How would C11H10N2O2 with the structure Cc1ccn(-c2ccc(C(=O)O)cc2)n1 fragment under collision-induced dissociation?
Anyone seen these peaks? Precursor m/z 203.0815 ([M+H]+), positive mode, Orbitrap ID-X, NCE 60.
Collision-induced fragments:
m/e;I;ion
42.0338;20;
56.0494;5;
65.0385;41;
77.0385;6;C6H5+
89.0385;8;C7H5+
90.0464;6;
91.0542;100;
95.0491;22;C6H7O+
107.0492;7;C7H7O+
115.0543;5;
116.0495;7;
117.0573;58;
118.0651;8;
130.0652;9;
134.0601;6;
157.0762;6;C10H9N2+
